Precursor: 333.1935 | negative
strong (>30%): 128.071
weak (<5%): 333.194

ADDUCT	[M-H]-
CANDIDATE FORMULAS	C17H26N4O3 (+0.9 ppm), C10H26N10OS (-1.2 ppm), C12H27ClN8O (+3.4 ppm), C16H31ClN2O3 (-4.6 ppm), C10H23FN10O2 (+5.5 ppm); 20 CHNOPSFCl formulas within 10 ppm
FORMULA	C17H26N4O3
FRAGMENTS	128.071 C6H10NO2-
RDBE	7
GROUPS	carboxylic acid; urea; pyrrolidine; pyrazole
SMILES	Cn1cc(NC(=O)N2CCC(C)(C(=O)O)C2)c(C2CCCCC2)n1
INSTRUMENT	Bruker timsTOF Pro 2
COLLISION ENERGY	20 eV
CCS	186.7
